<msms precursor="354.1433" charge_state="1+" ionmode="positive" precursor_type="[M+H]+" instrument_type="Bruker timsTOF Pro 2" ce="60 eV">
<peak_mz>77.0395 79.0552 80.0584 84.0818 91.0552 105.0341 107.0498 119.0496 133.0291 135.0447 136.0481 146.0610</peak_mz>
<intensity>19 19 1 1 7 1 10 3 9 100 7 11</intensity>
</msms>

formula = C17H18F3N3O2
groups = carboxylic acid, tertiary amine, benzene ring, piperidine, pyrazole, trifluoromethyl
smiles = O=C(O)c1ccccc1CN1CCC(n2ccc(C(F)(F)F)n2)CC1
